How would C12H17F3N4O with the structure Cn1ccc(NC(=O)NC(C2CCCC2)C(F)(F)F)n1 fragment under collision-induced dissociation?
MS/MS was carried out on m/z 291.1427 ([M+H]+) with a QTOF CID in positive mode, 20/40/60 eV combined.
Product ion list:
124.0510 100
291.1432 42
168.1000 25
96.0560 12
98.0716 8
131.0669 8
111.0607 7
109.0451 5
